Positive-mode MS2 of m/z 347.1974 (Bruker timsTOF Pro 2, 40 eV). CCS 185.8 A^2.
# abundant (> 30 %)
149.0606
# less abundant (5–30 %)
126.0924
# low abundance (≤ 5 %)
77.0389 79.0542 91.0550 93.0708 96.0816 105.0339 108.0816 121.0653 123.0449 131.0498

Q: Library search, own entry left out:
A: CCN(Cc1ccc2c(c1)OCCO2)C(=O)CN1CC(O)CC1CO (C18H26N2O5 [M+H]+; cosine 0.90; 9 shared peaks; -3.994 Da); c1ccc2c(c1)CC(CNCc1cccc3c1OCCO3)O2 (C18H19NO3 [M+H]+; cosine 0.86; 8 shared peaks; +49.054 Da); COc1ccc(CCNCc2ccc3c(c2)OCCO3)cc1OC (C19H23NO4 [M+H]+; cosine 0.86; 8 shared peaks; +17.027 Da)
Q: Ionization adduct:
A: [M+H]+
Q: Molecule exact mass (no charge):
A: 346.1893
Q: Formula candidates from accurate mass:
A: C16H27FN2O5 (-0.8 ppm), C17H31O5P (-2.3 ppm), C19H26N2O4 (+2.5 ppm), C12H23FN8O3 (+7.0 ppm), C17H25F3N2O2 (+9.6 ppm); 39 CHNOPSFCl formulas within 10 ppm
Q: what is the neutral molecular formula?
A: C19H26N2O4
Q: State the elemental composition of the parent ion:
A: C19H27N2O4+
Q: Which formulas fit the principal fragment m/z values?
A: 149.0606 C9H9O2+; 126.0924 C7H12NO+; 123.0449 C7H7O2+; 108.0816 C7H10N+; 96.0816 C6H10N+
Q: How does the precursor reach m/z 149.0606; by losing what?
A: C10H18N2O2
Q: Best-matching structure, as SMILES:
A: CCN(Cc1ccc2c(c1)OCCO2)C(=O)CN1CC(O)C2(CC2)C1
